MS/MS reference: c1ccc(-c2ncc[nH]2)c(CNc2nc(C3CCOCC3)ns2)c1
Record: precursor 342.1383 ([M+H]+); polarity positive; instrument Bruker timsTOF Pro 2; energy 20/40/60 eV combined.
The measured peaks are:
strong (>30%): 157.076 [C10H9N2+] 342.139 [C17H20N5OS+]
medium (5-30%): 116.050 130.066 156.068 [C10H8N2+] 172.087 [C10H10N3+] 214.044 [C11H8N3S+]
weak (<5%): 103.055 155.061 [C10H7N2+]
Ion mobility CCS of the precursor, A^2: 179.1
